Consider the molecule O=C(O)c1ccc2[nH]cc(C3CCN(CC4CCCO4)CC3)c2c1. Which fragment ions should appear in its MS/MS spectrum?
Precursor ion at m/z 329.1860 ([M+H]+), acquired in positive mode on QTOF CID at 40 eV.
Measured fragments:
{"peak_list": [[70.066,16,"C4H8N+"],[84.082,22,"C5H10N+"],[85.066,29,"C5H9O+"],[96.081,18,"C6H10N+"],[98.097,27,"C6H12N+"],[114.092,15,"C6H12NO+"],[116.108,18,"C6H14NO+"],[124.113,35,"C8H14N+"],[168.139,100,"C10H18NO+"],[186.056,57,"C11H8NO2+"],[311.176,18,"C19H23N2O2+"],[329.187,81,"C19H25N2O3+"]]}
Collision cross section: 184.6
